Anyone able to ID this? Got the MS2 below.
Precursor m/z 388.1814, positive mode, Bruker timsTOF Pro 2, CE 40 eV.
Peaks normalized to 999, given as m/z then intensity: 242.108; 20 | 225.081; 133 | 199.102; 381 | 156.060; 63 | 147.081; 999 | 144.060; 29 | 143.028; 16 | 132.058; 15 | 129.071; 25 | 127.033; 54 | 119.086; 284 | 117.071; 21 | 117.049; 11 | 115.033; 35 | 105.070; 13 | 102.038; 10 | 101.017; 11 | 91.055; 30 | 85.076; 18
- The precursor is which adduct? [M+H]+
- Formula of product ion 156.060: C6H10N3S+
- Are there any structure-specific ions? 91.055 = benzyl/tropylium
- Assigned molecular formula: C19H25N5O2S
- Substructures: urea; benzene ring; piperazine
- Annotation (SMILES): CCc1nsc(N2CCN(C(=O)NC3CCOc4c(C)cccc43)CC2)n1
